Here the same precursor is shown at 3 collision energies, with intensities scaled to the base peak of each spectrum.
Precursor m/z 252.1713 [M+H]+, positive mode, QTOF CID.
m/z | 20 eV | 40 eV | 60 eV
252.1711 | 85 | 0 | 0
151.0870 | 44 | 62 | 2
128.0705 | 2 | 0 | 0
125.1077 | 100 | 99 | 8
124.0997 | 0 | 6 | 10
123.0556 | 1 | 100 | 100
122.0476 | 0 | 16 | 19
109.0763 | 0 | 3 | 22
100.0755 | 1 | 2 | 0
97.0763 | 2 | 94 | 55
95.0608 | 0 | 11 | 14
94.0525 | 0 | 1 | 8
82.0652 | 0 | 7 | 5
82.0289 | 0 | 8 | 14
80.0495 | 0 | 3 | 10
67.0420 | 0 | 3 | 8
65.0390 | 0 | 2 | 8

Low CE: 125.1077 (C7H13N2+) most intense. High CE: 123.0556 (C6H7N2O+) most intense.
- Which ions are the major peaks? 151.0870 C8H11N2O+, 125.1077 C7H13N2+, 124.0997 C7H12N2+, 123.0556 C6H7N2O+, 122.0476 C6H6N2O+, 109.0763 C6H9N2+, 97.0763 C5H9N2+, 95.0608 C5H7N2+
- From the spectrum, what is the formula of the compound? C13H21N3O2
- Report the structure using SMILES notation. CCn1nc(C)c(C(=O)NCC2CCCO2)c1C
